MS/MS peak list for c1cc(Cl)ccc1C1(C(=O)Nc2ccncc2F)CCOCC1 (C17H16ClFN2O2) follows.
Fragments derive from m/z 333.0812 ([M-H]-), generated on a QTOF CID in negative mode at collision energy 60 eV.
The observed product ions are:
Mass = 108.033 109.042 119.025 129.071 135.020 159.082 171.056 191.026 193.042 195.059
INTENSITY = 11 3 8 100 12 28 3 3 3 2
assignment = - - [C6H3N2O-] [C10H9-] - [C11H11O-] [C10H7N2O-] - [C9H6FN2O2-] [C11H12ClO-]
Collision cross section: 176.1
